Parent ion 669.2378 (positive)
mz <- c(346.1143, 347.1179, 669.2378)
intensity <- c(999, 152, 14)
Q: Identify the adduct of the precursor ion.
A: [2M+Na]+
Q: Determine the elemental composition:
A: C16H16F3N3O
Q: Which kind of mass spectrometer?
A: Bruker timsTOF Pro 2
Q: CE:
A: 20 eV
Q: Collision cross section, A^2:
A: 257.6
